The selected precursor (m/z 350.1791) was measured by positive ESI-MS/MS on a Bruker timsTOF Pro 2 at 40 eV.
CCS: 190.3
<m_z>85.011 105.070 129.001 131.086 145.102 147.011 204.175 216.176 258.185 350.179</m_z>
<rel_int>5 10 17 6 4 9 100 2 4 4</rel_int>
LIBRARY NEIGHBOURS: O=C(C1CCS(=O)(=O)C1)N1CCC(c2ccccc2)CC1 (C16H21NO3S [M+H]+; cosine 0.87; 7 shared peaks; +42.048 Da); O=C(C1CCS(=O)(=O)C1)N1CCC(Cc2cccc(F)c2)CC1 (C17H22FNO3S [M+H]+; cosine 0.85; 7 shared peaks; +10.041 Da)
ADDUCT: [M+H]+
CANDIDATE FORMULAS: C19H27NO3S (+1.9 ppm), C11H26ClF2N5O3 (+7.4 ppm), C15H23N7OS (+9.6 ppm); 39 CHNOPSFCl formulas within 10 ppm
FORMULA: C19H27NO3S
FRAGMENTS: 258.185 C17H24NO+; 204.175 C14H22N+; 147.011 C5H7O3S+; 145.102 C11H13+; 131.086 C10H11+; 129.001 C5H5O2S+; 105.070 C8H9+
NAME: 3-{4-[2-(4-methylphenyl)ethyl]piperidine-1-carbonyl}-1lambda6-thiolane-1,1-dione
SMILES: Cc1ccc(CCC2CCN(C(=O)C3CCS(=O)(=O)C3)CC2)cc1
